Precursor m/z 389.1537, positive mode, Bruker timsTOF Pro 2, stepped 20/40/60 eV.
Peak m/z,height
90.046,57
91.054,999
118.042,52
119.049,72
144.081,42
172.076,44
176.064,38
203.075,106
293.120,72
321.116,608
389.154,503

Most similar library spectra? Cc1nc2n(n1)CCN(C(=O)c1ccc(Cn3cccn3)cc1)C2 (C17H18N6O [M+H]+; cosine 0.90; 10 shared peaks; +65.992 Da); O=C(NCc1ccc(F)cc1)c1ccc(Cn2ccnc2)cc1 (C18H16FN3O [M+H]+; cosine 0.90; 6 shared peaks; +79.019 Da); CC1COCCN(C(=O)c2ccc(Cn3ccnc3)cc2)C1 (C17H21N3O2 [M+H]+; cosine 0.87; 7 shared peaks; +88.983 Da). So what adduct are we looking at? [M+H]+. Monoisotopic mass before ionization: 388.1459. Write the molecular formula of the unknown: C18H18F2N6O2. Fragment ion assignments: 321.116 C15H15F2N4O2+, 203.075 C7H9F2N4O+, 176.064 C6H8F2N3O+, 172.076 C11H10NO+, 119.049 C8H7O+, 91.054 C7H7+. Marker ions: 91.054 = benzyl/tropylium. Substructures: amide, benzene ring, pyrazole. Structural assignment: O=C(c1ccc(Cn2cccn2)cc1)N1CCn2c(nn(CC(F)F)c2=O)C1.
